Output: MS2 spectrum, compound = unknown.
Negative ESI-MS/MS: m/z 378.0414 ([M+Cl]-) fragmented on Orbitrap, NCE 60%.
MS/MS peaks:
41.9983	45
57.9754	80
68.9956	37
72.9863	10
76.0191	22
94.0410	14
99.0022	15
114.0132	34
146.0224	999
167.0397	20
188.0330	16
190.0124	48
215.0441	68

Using [M+Cl]-, the arithmetic 378.0414 - 34.9694 gives 343.0720 Da for M.
Elemental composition C13H12F3N5OS (+1.6 ppm, RDBE 9), picked from 43 formulas within 5 ppm.
Fragment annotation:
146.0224 C6H3F3N-, loss of C7H9ClN4OS
114.0132 C3H4N3S-, loss of C10H8ClF3N2O
68.9956 CF3-, loss of C12H12ClN5OS
41.9983 CNO-, loss of C12H12ClF3N4S; cyanate
Here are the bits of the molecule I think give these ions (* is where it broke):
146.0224 *c1ccc(C(F)(F)F)nc1
114.0132 *N(*)c1nnc(C)s1
68.9956 *C(F)(F)F
In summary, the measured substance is c1(C(F)(F)F)ccc(C(=O)NC2CN(c3nnc(C)s3)C2)cn1, of composition C13H12F3N5OS.
